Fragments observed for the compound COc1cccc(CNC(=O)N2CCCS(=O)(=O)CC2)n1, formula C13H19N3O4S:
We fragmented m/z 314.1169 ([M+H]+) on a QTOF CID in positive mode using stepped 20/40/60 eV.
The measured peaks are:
Major [>30%]	122.061, 165.067
Moderate [5-30%]	77.039, 94.066, 314.118
Minor [<5%]	79.042, 79.055, 107.037
